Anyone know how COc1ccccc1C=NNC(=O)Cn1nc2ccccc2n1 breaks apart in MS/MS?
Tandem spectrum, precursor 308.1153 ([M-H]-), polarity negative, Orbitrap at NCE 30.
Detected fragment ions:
41.9980:5[CNO-] 92.0499:7[C6H6N-] 102.0343:10[C7H4N-] 117.0452:100[C7H5N2-] 118.0404:48[C6H4N3-] 132.0560:4[C7H6N3-] 143.0243:5[C8H3N2O-] 158.0352:66[C8H4N3O-] 209.0837:3 220.0871:3 276.0880:4[C15H10N5O-] 308.1143:8[C16H14N5O2-]
